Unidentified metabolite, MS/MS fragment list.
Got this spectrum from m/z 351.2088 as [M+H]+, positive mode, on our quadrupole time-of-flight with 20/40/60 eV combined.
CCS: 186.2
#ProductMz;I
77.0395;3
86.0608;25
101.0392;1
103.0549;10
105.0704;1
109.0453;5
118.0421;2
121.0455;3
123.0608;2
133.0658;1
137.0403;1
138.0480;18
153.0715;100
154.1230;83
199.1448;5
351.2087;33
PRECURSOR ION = C19H28FN2O3+
FRAGMENTS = 154.1230 C9H16NO+; 153.0715 C9H10FO+; 86.0608 C4H8NO+
DIAGNOSTIC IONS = 109.0453 = fluorobenzyl
FORMULA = C19H27FN2O3
GROUPS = amide; methoxy; tertiary amine; benzene ring; morpholine; aryl fluoride
SMILES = COc1ccc(C(C)NC(=O)C2COCCN2C2CCCC2)cc1F
